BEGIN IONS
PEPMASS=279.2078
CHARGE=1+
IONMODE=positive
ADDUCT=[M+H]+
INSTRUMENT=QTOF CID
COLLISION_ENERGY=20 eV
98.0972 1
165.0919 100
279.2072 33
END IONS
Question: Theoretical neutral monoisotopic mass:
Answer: 278.1994
Question: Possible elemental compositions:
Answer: C13H27FN2O3 (-0.2 ppm), C16H26N2O2 (+3.9 ppm), C11H27ClN6 (+7.0 ppm), C13H30N2O2S (-8.2 ppm); 9 CHNOPSFCl formulas within 10 ppm
Question: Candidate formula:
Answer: C16H26N2O2
Question: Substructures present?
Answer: amide, primary amine, piperidine, furan
Question: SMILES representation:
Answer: Cc1oc(C(C)(C)C)cc1C(=O)N1CCC(CN)CC1
